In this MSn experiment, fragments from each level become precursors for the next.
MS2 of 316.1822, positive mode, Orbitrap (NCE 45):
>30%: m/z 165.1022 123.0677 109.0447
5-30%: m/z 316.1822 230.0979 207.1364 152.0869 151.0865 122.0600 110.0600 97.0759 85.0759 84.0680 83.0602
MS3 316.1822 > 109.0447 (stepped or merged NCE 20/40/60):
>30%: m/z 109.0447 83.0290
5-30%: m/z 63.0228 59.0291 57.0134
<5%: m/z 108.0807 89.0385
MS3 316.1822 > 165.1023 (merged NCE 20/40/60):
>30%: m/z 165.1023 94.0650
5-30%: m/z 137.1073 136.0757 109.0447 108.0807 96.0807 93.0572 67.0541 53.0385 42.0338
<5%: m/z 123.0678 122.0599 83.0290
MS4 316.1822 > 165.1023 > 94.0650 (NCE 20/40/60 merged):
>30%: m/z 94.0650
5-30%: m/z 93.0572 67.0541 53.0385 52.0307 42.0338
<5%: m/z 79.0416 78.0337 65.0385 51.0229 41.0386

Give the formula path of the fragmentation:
C18H23FN3O+ -(C11H17N3O)-> C7H6F+
C18H23FN3O+ -(C9H10FN)-> C9H13N2O+ -(C3H5NO)-> C6H8N+
- So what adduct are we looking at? [M+H]+
- Candidate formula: C18H22FN3O
- Give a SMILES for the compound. Cn1ccc(CN2CCN(Cc3cccc(F)c3)CC2)cc1=O
